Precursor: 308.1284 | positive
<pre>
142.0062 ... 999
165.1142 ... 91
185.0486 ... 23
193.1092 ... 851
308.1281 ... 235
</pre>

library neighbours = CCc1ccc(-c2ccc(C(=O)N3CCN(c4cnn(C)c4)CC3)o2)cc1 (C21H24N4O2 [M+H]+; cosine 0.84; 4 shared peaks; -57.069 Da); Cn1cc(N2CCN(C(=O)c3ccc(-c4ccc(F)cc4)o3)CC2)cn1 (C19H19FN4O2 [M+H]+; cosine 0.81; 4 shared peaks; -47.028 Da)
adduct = [M+H]+
formula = C14H18ClN5O
fragments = 193.1092 C9H13N4O+, 165.1142 C8H13N4+, 142.0062 C6H5ClNO+
groups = amide; piperazine; pyrazole; aryl chloride
smiles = Cc1cc(N2CCN(C(=O)c3cc(Cl)cn3C)CC2)n[nH]1
name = 1-(4-chloro-1-methyl-1H-pyrrole-2-carbonyl)-4-(5-methyl-1H-pyrazol-3-yl)piperazine
instrument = Bruker timsTOF Pro 2
collision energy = 20 eV
ccs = 172.1
